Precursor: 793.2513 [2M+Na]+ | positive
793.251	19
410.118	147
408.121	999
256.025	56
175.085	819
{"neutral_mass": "385.1306", "formula": "C19H20ClN5O2", "fragments": "175.085 C8H12N2NaO+", "rdbe": "12", "smiles": "COc1cccc(CN(C)C(=O)Nc2nn(-c3ccccc3Cl)cc2C)n1", "name": "3-[1-(2-chlorophenyl)-4-methyl-1H-pyrazol-3-yl]-1-[(6-methoxypyridin-2-yl)methyl]-1-methylurea", "instrument": "Bruker timsTOF Pro 2", "collision_energy": "stepped 20/40/60 eV", "ccs": "265.8"}
